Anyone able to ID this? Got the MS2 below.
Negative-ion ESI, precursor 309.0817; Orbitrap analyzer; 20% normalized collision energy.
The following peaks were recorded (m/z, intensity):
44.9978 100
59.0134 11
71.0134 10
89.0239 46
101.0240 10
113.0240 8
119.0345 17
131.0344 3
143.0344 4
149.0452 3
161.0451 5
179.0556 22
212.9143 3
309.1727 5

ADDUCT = [M+HCOO]-
FORMULA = C10H16O8
SMILES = OCC1OC(OC2COC(=O)C2)C(O)C(O)C1O
NAME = Kinsenoside
